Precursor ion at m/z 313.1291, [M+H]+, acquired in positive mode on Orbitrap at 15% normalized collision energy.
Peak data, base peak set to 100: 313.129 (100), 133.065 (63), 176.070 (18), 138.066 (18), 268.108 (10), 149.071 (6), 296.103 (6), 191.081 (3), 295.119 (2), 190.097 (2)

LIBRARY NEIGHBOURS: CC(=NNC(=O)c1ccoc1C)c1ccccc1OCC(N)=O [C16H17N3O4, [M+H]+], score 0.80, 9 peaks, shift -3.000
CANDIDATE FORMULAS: C16H24O2S2 (+0.2 ppm), C16H16N4O3 (-1.3 ppm), C15H24Cl2F2 (-1.6 ppm), C9H13FN10O2 (+3.6 ppm); 23 CHNOPSFCl formulas within 5 ppm
FORMULA: C16H16N4O3
PRECURSOR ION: C16H17N4O3+
RDBE: 11
SMILES: O(CC(N)=O)c1ccccc1C(C)=NNC(=O)c1cccnc1
